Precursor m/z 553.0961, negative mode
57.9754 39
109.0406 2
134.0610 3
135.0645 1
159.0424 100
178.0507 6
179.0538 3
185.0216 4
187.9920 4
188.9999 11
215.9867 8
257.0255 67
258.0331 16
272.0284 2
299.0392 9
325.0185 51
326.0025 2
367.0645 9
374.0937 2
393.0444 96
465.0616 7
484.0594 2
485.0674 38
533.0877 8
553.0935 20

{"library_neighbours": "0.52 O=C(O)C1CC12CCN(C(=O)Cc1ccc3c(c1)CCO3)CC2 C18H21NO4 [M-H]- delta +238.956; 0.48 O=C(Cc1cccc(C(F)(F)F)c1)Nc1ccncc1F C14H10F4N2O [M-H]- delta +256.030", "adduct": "[M-H]-", "formula": "C27H18F4N4O3S", "fragments": "533.0877 C27H16F3N4O3S-, 299.0392 C17H7N4S-, 159.0424 C8H6F3-", "neutral_losses": "FH (hydrogen fluoride) to 533.0877", "smiles": "c1(C#N)c(Oc2ccc(F)c(NC(=O)Cc3cccc(C(F)(F)F)c3)c2)ccc2nc(NC(=O)C3CC3)sc12", "instrument": "Orbitrap ID-X", "collision_energy": "45% (normalized)"}
